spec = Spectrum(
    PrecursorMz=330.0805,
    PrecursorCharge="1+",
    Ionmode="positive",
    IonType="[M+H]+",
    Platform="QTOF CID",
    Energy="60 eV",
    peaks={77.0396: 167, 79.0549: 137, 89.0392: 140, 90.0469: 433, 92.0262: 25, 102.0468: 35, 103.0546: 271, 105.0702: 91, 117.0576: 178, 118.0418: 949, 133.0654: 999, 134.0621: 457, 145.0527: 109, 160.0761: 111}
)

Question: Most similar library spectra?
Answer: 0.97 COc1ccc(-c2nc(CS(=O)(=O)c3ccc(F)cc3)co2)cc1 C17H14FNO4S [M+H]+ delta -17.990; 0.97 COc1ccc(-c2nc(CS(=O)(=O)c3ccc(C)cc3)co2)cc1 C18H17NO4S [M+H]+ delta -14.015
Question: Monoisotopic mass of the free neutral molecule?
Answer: 329.0722
Question: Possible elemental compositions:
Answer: C11H14F3NO7 (+3.0 ppm), C17H15NO4S (+3.2 ppm), C9H17ClF5N3S (-6.0 ppm), C12H15F4NO3S (+7.1 ppm), C8H14F2N5O5P (+9.6 ppm); 74 CHNOPSFCl formulas within 10 ppm
Question: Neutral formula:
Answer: C17H15NO4S
Question: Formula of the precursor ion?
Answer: C17H16NO4S+
Question: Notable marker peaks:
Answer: 77.0396 = phenyl
Question: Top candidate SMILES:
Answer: COc1ccc(-c2nc(CS(=O)(=O)c3ccccc3)co2)cc1
